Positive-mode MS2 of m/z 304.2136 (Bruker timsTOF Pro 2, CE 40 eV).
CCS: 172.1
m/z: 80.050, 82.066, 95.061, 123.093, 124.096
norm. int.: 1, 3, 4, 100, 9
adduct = [M+H]+
formula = C16H25N5O
smiles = CCc1nn(C)cc1CNC1CCCOC1c1nccn1C
name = (2S,3S)-N-[(3-ethyl-1-methyl-1H-pyrazol-4-yl)methyl]-2-(1-methyl-1H-imidazol-2-yl)oxan-3-amine
